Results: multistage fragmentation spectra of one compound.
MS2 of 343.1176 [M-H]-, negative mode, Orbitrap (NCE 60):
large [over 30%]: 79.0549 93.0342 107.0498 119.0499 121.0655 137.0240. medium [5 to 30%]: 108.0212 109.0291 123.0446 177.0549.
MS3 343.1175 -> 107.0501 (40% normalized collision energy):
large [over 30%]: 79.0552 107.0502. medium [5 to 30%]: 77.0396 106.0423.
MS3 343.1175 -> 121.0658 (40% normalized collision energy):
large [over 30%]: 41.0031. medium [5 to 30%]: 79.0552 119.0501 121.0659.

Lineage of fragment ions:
C19H19O6- -(C12H12O5)-> C7H7O-
C19H19O6- -(C11H10O5)-> C8H9O-
- Molecular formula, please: C19H20O6
- What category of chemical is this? Organoheterocyclic compounds > Lactones > Gamma butyrolactones
- Output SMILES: CC1CC2(O)OC(=O)C3=C2C(CCC3)C12CC(c1ccoc1)OC2=O
